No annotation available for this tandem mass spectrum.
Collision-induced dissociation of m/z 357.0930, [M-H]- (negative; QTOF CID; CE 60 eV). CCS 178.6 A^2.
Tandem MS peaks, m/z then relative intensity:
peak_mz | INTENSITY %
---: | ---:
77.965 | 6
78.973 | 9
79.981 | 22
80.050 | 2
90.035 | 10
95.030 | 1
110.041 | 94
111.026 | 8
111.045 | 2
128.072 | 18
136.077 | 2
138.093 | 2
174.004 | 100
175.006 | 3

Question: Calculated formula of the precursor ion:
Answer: C15H18FN2O5S-
Question: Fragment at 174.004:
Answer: C6H5FNO2S-
Question: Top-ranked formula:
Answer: C15H19FN2O5S
Question: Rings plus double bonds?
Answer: 7
Question: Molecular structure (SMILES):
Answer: O=C(CCNS(=O)(=O)c1ccc(F)cc1)NC(CC1CC1)C(=O)O
